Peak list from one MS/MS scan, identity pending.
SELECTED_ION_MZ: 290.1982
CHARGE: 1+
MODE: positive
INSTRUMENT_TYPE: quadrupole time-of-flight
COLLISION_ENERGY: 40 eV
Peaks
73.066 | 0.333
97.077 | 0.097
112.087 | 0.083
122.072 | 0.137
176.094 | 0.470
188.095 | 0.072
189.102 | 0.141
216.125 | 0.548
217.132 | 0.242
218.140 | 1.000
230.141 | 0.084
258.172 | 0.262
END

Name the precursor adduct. [M+H]+. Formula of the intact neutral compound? C15H23N5O. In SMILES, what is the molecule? COC(C)Cn1c(-c2cccn2C)nnc1N1CCCC1. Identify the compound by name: 4-(2-methoxypropyl)-3-(1-methyl-1H-pyrrol-2-yl)-5-(pyrrolidin-1-yl)-4H-1,2,4-triazole.
